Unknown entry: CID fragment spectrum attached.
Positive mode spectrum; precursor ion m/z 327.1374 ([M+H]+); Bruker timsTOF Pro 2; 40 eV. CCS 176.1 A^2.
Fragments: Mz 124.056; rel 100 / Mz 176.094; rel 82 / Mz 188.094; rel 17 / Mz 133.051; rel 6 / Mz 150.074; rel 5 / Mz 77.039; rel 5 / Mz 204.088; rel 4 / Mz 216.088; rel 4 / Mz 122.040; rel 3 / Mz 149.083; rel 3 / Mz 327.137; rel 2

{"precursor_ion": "C16H16FN6O+", "fragments": "188.094 C9H10N5+, 176.094 C8H10N5+, 124.056 C7H7FN+", "diagnostic_ions": "77.039 = phenyl", "formula": "C16H15FN6O", "rdbe": "12", "groups": "lactam; aniline nitrogen; benzene ring; pyrazole; pyrimidine; aryl fluoride", "smiles": "Cn1ncc2c(NC3CCN(c4ccccc4F)C3=O)ncnc21"}
